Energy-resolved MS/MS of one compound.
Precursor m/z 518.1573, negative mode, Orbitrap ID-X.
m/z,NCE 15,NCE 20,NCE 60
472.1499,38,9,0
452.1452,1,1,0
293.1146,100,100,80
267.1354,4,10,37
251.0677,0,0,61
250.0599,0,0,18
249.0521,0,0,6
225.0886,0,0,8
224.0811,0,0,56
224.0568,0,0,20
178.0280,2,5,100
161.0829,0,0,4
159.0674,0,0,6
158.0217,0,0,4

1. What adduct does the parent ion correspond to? [M+HCOO]-
2. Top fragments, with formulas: 472.1499 C22H18F4N7O-, 267.1354 C14H15N6-
3. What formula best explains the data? C22H19F4N7O
4. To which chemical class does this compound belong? Organoheterocyclic compounds > Azoles > Pyrazoles
5. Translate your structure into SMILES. CC(C)n1nc(-c2ccc(NC(=O)Nc3cc(C(F)(F)F)ccc3F)cc2)c2c(N)ncnc21
6. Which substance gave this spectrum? AD80
